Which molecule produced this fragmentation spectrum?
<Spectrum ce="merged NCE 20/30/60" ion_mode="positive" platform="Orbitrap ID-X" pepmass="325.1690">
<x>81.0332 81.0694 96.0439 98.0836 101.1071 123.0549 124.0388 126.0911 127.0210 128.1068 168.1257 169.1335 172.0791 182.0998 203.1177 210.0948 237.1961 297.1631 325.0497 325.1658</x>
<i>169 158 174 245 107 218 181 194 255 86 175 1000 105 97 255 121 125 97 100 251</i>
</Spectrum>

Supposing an [M+H]+ ion, M works out to 325.1690 - 1.0073 = 324.1617 Da.
14 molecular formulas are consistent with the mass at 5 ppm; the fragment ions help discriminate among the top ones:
C15H24N4O2S -0.8 ppm, 100%
C13H26FN2O4P +0.9 ppm, 67%
C17H25ClN2O2 +3.9 ppm, 82%
C12H25FN4O3S -4.4 ppm, 79%
C16H25N2O3P +4.5 ppm, 82%
The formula C15H24N4O2S best accounts for the observed fragments, at -0.8 ppm and RDBE 6.
Fragment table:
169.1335 C9H17N2O+, loss of C6H8N2OS
168.1257 C9H16N2O+, loss of C6H9N2OS
126.0911 C7H12NO+, loss of C8H13N3OS
123.0549 C6H7N2O+, loss of C9H18N2OS
98.0836 C5H10N2+, loss of C10H15N2O2S
Confirmed: CCCc1nnsc1C(=O)N1CCCN(C2CCOC2)CC1 (C15H24N4O2S).
